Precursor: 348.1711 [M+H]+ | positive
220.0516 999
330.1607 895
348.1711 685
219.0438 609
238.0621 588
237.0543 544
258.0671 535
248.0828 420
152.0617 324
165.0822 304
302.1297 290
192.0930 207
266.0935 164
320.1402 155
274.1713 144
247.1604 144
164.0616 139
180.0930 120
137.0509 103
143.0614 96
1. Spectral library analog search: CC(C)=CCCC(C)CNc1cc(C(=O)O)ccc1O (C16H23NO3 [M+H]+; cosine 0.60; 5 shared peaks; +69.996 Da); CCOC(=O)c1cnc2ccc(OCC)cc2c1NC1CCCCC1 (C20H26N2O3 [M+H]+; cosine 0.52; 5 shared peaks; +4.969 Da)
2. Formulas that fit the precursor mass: C14H21N9S (-0.7 ppm), C18H22FN3O3 (-2.0 ppm), C11H19F2N9O2 (+2.4 ppm), C19H26NO3P (-3.5 ppm), C11H28ClFN5O2P (-4.3 ppm); 26 CHNOPSFCl formulas within 5 ppm
3. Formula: C18H22FN3O3
4. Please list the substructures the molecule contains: carboxylic acid, aniline nitrogen, benzene ring, pyridine, aryl fluoride
5. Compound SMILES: CCn1cc(C(=O)O)c(=O)c2c(N)c(F)c(NC3CCCCC3)cc21
6. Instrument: Orbitrap ID-X
7. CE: NCE 60%
